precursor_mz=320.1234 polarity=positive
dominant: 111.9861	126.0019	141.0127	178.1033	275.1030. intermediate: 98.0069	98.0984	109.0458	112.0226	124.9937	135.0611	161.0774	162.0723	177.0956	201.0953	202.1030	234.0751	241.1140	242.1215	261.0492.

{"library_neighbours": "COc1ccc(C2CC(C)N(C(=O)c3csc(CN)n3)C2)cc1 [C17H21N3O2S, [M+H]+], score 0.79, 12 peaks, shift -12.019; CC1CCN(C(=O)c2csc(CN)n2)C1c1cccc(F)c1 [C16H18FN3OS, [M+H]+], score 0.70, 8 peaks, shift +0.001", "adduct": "[M+H]+", "formula": "C16H18FN3OS", "fragments": "275.1030 C15H16FN2S+; 126.0019 C5H4NOS+; 111.9861 C4H2NOS+", "groups": "amide, primary amine, benzene ring, pyrrolidine, thiazole, aryl fluoride", "smiles": "CC1CC(c2ccc(F)cc2)CN1C(=O)c1csc(CN)n1", "instrument": "Bruker timsTOF Pro 2", "collision_energy": "40 eV", "ccs": "176.6"}
